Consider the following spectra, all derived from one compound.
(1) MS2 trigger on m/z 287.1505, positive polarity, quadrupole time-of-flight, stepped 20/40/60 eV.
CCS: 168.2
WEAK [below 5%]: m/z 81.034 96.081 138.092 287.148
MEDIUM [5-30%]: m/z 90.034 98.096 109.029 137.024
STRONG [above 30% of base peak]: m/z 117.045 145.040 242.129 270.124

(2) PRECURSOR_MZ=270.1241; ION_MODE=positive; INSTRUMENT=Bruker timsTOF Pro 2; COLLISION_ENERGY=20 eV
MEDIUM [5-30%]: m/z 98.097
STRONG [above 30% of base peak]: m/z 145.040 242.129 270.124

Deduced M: 286.1432 from 287.1505 as [M+H]+, 286.1434 from 270.1241 as [M+H-NH3]+.
{"formula": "C15H18N4O2", "fragments": "from the [M+H-NH3]+ precursor, 242.129 C14H16N3O+; 145.040 C8H5N2O+; 98.097 C6H12N+", "smiles": "CC1CCN(C(=O)c2cc3cccnc3[nH]2)C(C(N)=O)C1"}
